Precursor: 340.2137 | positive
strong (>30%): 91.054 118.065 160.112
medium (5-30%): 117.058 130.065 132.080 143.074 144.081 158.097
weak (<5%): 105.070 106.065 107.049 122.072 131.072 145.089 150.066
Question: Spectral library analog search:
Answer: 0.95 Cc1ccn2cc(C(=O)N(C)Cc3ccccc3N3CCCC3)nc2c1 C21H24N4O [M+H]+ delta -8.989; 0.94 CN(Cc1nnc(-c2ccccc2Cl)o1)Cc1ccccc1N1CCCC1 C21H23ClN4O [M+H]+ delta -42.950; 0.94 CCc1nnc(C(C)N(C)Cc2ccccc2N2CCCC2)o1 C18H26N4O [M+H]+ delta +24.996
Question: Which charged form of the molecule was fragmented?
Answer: [M+H]+
Question: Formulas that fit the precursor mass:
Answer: C19H25N5O (+1.5 ppm), C11H29N7O3S (+3.4 ppm), C14H25F4N5 (+5.4 ppm), C19H30FNOS (+9.5 ppm); 22 CHNOPSFCl formulas within 10 ppm
Question: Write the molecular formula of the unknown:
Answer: C19H25N5O
Question: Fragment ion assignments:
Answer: 160.112 C11H14N+, 158.097 C11H12N+, 144.081 C10H10N+, 132.080 C9H10N+, 130.065 C9H8N+, 118.065 C8H8N+, 117.058 C8H7N+, 91.054 C7H7+
Question: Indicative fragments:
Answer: 91.054 = benzyl/tropylium
Question: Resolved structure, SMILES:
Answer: CN(Cc1ccccc1N1CCCC1)C(=O)C1CCc2nncn2C1
Question: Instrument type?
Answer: Bruker timsTOF Pro 2
Question: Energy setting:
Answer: 60 eV
Question: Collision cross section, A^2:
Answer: 173.8
